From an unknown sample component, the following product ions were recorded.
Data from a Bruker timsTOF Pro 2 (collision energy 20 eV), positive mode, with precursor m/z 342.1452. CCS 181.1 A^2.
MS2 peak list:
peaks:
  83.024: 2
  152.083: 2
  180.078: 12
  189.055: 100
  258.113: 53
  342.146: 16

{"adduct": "[M+H]+", "formula": "C18H19N3O4", "smiles": "COc1ccc2oc(C(=O)N3CCCC3c3nc(C)no3)c(C)c2c1", "name": "5-[1-(5-methoxy-3-methyl-1-benzofuran-2-carbonyl)pyrrolidin-2-yl]-3-methyl-1,2,4-oxadiazole"}
